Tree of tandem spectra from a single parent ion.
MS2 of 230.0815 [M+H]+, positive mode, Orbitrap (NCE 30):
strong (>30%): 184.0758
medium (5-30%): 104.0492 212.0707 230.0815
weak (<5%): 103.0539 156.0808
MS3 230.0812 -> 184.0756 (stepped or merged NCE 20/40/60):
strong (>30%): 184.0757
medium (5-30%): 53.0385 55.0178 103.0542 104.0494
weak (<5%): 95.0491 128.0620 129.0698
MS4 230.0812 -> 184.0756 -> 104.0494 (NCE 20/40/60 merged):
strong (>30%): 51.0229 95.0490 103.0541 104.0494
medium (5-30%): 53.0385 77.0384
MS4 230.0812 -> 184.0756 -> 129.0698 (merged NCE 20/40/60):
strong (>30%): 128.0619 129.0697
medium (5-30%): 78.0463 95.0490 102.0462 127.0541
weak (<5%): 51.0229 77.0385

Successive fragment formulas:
C13H12NO3+ -(CH2O2)-> C12H10NO+ -(C2HNO)-> C10H9+
{"formula": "C13H11NO3", "smiles": "O=C(O)c1nc(-c2ccccc2)oc1C1CC1", "name": "5-CYCLOPROPYL-2-PHENYL-1,3-OXAZOLE-4-CARBOXYLIC ACID"}
